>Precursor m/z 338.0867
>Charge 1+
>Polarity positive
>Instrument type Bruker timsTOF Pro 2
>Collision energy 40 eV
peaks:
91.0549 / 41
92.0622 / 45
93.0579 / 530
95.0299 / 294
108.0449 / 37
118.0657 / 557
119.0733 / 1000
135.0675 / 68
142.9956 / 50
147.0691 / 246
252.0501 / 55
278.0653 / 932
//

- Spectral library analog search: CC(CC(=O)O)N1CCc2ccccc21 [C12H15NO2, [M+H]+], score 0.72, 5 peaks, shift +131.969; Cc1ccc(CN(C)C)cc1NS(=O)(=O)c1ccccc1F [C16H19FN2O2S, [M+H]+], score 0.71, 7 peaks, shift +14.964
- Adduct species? [M+H]+
- Mass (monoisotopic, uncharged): 337.0784
- Neutral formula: C16H16FNO4S
- What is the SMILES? COC(C)C(=O)Nc1ccc(S(=O)(=O)c2ccc(F)cc2)cc1
